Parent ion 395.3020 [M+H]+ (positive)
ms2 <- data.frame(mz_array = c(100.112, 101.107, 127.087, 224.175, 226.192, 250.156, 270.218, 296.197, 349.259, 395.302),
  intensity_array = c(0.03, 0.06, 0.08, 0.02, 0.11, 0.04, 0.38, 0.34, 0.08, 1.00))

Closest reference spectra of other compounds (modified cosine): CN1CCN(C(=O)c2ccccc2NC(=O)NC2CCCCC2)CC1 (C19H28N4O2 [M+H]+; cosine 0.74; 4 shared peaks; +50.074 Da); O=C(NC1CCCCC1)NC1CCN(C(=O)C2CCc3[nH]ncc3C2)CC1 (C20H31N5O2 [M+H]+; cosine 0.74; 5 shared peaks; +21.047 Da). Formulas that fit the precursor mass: C21H38N4O3 (+0.8 ppm), C19H35FN8 (-5.4 ppm), C19H37F3N4O (+7.0 ppm), C18H42N4O3S (-7.7 ppm); 21 CHNOPSFCl formulas within 10 ppm. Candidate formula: C21H38N4O3. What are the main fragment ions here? 349.259 C19H33N4O2+, 296.197 C15H26N3O3+, 270.218 C14H28N3O2+, 250.156 C13H20N3O2+, 226.192 C12H24N3O+, 127.087 C6H11N2O+, 101.107 C5H13N2+. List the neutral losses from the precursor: C2H6O (ethanol) to 349.259. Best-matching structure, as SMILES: CCOC1CCCCC1NC(=O)N1CCC(NC(=O)NC2CCCCC2)CC1. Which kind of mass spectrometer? Bruker timsTOF Pro 2. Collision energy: 20 eV. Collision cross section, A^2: 202.2.
